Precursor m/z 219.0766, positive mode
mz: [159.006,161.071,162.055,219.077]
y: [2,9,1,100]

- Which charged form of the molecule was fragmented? [M+H]+
- Which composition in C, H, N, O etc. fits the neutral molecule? C11H10N2O3
- Fragmentation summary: 161.071 C9H9N2O+
- Mass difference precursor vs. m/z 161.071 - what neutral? C2H2O2
- Proposed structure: Cc1cccc2c(=O)n(CC(=O)O)cnc12
- Which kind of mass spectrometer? Orbitrap ID-X
- Collision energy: NCE 20%
